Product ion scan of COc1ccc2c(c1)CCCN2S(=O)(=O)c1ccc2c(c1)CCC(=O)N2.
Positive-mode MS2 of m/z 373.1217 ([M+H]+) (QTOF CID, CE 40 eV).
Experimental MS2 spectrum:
idx;m/z;Abundance;annotation
1;119.0728;0.065;C8H9N+
2;128.0495;0.021;C9H6N+
3;130.0650;0.027;C9H8N+
4;147.0681;1.000;C9H9NO+
5;148.0748;0.607;C9H10NO+
6;162.0908;0.239;C10H12NO+
7;163.0997;0.258;C10H13NO+
8;178.0878;0.020;
9;212.0378;0.469;C9H10NO3S+
CCS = 192.6
